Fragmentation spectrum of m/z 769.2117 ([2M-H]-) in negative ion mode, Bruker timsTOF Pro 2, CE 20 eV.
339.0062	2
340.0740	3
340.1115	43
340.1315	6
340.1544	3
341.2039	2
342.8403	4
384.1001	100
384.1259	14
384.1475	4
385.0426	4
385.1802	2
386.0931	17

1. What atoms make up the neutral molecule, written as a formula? C19H19N3O4S
2. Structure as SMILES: Cc1cc(C(=O)Nc2ccc3sc(C(=O)O)cc3c2)n(C2CCOCC2)n1
3. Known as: 5-[3-methyl-1-(oxan-4-yl)-1H-pyrazole-5-amido]-1-benzothiophene-2-carboxylic acid
